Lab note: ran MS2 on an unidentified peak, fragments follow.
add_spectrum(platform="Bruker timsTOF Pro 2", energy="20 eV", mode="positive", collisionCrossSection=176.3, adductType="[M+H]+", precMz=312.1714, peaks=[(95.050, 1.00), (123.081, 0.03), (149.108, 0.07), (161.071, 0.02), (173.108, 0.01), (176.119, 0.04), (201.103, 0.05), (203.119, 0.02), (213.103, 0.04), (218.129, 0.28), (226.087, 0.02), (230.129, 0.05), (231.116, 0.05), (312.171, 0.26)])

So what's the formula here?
C18H21N3O2
Give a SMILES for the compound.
Cc1ccc(CNC2CC(=O)N(C3CC3)C2c2cccnc2)o1
